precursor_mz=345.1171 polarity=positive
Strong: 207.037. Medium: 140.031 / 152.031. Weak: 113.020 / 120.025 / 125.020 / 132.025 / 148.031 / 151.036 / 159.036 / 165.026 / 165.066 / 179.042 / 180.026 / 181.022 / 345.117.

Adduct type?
[M+H]+
Candidate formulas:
C14H15F3N4O3 (+0.6 ppm), C17H14F2N4O2 (+3.9 ppm), C10H19F3N6S2 (+9.7 ppm); 83 CHNOPSFCl formulas within 10 ppm
Q: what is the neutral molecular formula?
C17H14F2N4O2
Compound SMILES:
COc1ncccc1N(C)C(=O)c1cnn(-c2ccc(F)cc2F)c1
Instrument:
Bruker timsTOF Pro 2
Which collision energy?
stepped 20/40/60 eV
